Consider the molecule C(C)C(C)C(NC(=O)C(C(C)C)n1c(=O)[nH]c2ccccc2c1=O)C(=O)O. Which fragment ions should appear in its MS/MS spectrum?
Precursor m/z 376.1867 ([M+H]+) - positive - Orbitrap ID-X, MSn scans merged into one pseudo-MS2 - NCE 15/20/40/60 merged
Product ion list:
- +++ over 30%: 90.034, 146.024 [C8H4NO2+], 163.050 [C8H7N2O2+], 217.097 [C12H13N2O2+], 245.092 [C13H13N2O3+]
- ++ 5 to 30%: 55.054 [C4H7+], 86.096 [C5H12N+], 132.102 [C6H14NO2+]
- + up to 5%: 44.049, 63.023 [C5H3+], 64.018, 69.070 [C5H9+], 145.040 [C8H5N2O+]
